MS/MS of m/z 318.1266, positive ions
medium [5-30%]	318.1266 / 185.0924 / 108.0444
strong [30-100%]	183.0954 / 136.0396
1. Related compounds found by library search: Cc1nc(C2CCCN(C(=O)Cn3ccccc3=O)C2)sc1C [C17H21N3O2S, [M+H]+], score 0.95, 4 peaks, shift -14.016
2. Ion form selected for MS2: [M+H]+
3. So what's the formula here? C16H19N3O2S
4. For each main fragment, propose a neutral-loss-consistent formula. 183.0954 C9H15N2S+; 136.0396 C7H6NO2+; 108.0444 C6H6NO+
5. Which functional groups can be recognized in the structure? amide; pyridine; piperidine; thiazole
6. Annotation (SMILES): Cc1csc(C2CCCN(C(=O)Cn3ccccc3=O)C2)n1
7. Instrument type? Bruker timsTOF Pro 2
8. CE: 20 eV
9. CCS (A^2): 163.6
